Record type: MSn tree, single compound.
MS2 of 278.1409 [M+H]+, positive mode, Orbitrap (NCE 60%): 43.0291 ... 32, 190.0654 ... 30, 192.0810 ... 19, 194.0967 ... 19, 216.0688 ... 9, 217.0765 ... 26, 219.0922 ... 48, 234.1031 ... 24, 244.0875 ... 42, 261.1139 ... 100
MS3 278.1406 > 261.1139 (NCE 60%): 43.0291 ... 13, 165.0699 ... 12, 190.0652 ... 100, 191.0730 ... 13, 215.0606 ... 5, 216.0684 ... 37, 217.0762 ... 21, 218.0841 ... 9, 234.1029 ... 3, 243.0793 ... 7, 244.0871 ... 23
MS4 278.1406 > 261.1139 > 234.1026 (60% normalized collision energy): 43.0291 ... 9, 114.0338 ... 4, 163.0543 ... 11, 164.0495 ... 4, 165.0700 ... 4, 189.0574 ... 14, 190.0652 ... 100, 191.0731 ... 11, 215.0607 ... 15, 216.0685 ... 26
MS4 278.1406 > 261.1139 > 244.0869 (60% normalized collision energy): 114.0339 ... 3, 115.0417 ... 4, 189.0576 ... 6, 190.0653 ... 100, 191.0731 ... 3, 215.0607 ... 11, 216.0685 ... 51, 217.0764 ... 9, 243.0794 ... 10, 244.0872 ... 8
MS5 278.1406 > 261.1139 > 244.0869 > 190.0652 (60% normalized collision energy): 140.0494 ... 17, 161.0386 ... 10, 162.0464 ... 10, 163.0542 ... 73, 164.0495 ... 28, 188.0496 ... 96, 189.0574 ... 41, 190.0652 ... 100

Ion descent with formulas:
C16H16N5+ -(H3N)-> C16H13N4+ -(CHN)-> C15H12N3+
C16H16N5+ -(H3N)-> C16H13N4+ -(H3N)-> C16H10N3+ -(C2H2N2)-> C14H8N+
Predicted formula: C16H15N5
What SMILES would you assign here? c12cc(C(=N)N)ccc1cc(-c1ccc(C(=N)N)cc1)[nH]2
Which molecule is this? dapi
